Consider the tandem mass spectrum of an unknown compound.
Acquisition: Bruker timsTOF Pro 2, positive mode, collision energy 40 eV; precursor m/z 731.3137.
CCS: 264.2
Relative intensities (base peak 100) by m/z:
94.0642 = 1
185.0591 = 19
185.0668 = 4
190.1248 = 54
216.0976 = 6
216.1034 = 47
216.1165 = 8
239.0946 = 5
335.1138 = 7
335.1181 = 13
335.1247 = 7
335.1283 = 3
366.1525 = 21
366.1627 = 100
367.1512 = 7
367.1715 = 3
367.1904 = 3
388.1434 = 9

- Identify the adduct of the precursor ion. [2M+H]+
- Enter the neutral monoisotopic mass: 365.1540
- Formula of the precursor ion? C42H41F2N6O4+
- Which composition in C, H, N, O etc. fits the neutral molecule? C21H20FN3O2
- Count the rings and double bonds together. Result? 13
- Functional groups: amide; lactam; nitrile; benzene ring; aryl fluoride
- SMILES: CN1C(=O)CCC(C(=O)NCc2cc(C#N)ccc2F)C1c1ccccc1
